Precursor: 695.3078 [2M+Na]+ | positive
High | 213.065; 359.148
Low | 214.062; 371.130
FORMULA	C19H20N4O2
FRAGMENTS	359.148 C19H20N4NaO2+, 213.065 C10H10N2NaO2+
GROUPS	amide, nitrile, urea, benzene ring
SMILES	c1cc(C#N)cc(CN(C)C(=O)NCCc2cccc(C(N)=O)c2)c1
INSTRUMENT	Bruker timsTOF Pro 2
COLLISION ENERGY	60 eV
CCS	249.3
